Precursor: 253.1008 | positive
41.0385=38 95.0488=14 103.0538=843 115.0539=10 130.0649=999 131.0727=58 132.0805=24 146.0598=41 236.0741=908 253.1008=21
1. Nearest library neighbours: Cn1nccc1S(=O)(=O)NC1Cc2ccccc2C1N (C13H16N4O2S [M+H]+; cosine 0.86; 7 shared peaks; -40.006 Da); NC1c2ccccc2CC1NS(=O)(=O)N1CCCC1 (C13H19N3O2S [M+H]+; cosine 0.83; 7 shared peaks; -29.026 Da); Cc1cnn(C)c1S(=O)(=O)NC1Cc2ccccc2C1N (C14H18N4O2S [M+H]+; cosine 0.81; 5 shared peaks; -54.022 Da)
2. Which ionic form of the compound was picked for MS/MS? [M+H]+
3. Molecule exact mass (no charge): 252.0932
4. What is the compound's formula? C12H16N2O2S
5. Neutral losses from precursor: H3N (ammonia) to 236.0741
6. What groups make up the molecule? primary amine, sulfonamide, benzene ring
7. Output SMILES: NC1c2ccccc2CC1NS(=O)(=O)C1CC1
8. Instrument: Orbitrap ID-X
9. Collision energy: stepped or merged NCE 15/20/60
